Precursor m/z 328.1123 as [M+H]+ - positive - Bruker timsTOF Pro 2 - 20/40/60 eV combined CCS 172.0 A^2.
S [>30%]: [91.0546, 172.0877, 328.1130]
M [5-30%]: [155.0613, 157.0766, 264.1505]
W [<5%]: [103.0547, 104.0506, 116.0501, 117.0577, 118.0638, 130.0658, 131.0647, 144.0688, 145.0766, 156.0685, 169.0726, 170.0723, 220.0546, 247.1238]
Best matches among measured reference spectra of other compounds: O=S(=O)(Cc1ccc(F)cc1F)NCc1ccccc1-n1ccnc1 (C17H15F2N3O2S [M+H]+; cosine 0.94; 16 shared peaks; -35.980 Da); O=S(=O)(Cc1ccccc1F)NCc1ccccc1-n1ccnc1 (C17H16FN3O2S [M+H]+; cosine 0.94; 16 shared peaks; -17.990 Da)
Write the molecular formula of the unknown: C17H17N3O2S
Assign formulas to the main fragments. 172.0877 C10H10N3+, 157.0766 C10H9N2+, 155.0613 C10H7N2+, 145.0766 C9H9N2+, 91.0546 C7H7+
Fragment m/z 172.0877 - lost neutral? C7H8O2S
Total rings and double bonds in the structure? 11
Connectivity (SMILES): O=S(=O)(Cc1ccccc1)NCc1ccccc1-n1ccnc1
Compound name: N-{[2-(1H-imidazol-1-yl)phenyl]methyl}-1-phenylmethanesulfonamide
